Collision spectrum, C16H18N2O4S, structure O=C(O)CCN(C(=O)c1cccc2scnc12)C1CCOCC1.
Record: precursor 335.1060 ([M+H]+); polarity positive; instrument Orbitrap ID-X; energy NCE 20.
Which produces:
180.0113(100)
251.0483(46)
233.0379(34)
161.0166(10)
191.0272(10)
245.0740(9)
263.0484(8)
162.0011(6)
